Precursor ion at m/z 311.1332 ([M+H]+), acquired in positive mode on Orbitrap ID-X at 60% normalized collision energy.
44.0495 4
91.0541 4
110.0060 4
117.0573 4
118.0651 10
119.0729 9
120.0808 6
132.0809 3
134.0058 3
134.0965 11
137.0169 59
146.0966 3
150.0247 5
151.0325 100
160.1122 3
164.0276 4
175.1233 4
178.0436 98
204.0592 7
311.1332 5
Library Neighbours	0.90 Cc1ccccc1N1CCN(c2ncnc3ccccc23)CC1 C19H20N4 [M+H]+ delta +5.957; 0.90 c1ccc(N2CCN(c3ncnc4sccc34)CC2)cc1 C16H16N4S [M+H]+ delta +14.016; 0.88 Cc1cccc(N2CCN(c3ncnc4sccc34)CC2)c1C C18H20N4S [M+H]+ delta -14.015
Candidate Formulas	C12H22O9 (-1.5 ppm), C11H17F3N4O3 (+2.1 ppm), C17H18N4S (+2.3 ppm), C9H19F5N4S (+2.8 ppm), C16H23ClN2S (-3.6 ppm); 19 CHNOPSFCl formulas within 5 ppm
Formula	C17H18N4S
Smiles	Cc1cccc(N2CCN(c3ncnc4ccsc34)CC2)c1
